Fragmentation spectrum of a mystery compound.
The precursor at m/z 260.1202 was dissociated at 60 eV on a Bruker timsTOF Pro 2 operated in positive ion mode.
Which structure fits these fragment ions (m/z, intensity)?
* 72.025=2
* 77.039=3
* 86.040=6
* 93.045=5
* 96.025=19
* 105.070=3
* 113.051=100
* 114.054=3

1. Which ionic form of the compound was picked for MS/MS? [M+H]+
2. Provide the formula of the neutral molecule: C14H14FN3O
3. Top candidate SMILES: CC(NC(=O)Nc1ccncc1F)c1ccccc1
